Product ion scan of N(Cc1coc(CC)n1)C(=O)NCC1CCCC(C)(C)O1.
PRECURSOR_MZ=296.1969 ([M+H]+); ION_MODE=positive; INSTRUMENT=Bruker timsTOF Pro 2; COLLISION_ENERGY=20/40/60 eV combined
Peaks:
- BIG PEAKS (above 30% of base peak): 82.0661 [C5H8N+], 110.0609 [C6H8NO+], 127.0874 [C6H11N2O+]
- MID-SIZE PEAKS (5-30%): 109.1022 [C8H13+], 144.1390 [C8H18NO+], 153.0667 [C7H9N2O2+], 296.1976 [C15H26N3O3+]
